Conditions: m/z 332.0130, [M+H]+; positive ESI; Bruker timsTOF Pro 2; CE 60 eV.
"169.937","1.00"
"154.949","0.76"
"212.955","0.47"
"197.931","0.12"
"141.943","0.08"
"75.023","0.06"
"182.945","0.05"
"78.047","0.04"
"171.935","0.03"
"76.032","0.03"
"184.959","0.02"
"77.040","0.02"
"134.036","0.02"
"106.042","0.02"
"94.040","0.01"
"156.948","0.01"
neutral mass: 331.0055
formula: C12H14BrNO5
precursor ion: C12H15BrNO5+
fragments: 212.955 C8H6BrO2+, 169.937 C6H3BrO+, 154.949 C6H4Br+
groups: carboxylic acid, amide, methoxy, benzene ring, aryl bromide
smiles: COc1cc(Br)ccc1C(=O)NCC(OC)C(=O)O
